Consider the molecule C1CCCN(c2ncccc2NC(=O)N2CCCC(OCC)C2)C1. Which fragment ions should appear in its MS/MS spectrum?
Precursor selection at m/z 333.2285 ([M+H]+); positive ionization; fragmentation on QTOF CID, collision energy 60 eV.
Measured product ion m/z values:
Mass	rel_int	Ion
148.0511	100	C7H6N3O+
120.0565	48	C6H6N3+
136.0511	41	C6H6N3O+
202.0985	24	C11H12N3O+
174.0668	21	C9H8N3O+
204.1140	18	C11H14N3O+
84.0815	13	C5H10N+
119.0246	8	C6H3N2O+
93.0456	4	C5H5N2+
91.0297	4	C5H3N2+
108.0561	4	C5H6N3+
128.0710	3	C6H10NO2+
162.0667	2	C8H8N3O+
Collision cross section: 178.3
